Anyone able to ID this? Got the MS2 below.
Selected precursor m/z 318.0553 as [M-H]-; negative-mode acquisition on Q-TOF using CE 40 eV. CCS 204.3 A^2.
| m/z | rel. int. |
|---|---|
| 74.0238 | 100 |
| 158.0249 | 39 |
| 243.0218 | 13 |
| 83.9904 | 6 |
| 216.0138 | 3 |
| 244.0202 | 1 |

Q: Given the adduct [M-H]-, what is the neutral mass? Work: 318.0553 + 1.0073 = 319.0626 Da.
The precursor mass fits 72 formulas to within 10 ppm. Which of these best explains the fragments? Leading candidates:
C14H13N3O4S -0.3 ppm, 100%
C12H7F2N7O2 -1.1 ppm, 100%
C9H14ClN7O2S +2.4 ppm, 100%
C14H11ClFN5O -3.3 ppm, 100%
C9H8F3N7O3 -4.7 ppm, 100%
Fragment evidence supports C14H13N3O4S and C12H7F2N7O2 equally; accepted formula C14H13N3O4S at -0.3 ppm with RDBE 10.
Proposed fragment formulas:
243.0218 C12H7N2O2S-, loss of glycine (C2H5NO2)
158.0249 C9H4NO2-, loss of C5H8N2O2S
83.9904 C3H2NS-, loss of C11H10N2O4
74.0238 C2H4NO2-, loss of C12H8N2O2S; glycinate
Candidate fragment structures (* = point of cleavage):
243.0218 *C(=O)Cc1ccc(NC(=O)c2cscn2)cc1
158.0249 *C(=O)Cc1ccc(NC(*)=O)cc1
83.9904 *c1cscn1
74.0238 *NCC(=O)O
Which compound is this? 2-{2-[4-(1,3-thiazole-4-amido)phenyl]acetamido}acetic acid, C14H13N3O4S, SMILES O=C(O)CNC(=O)Cc1ccc(NC(=O)c2cscn2)cc1.
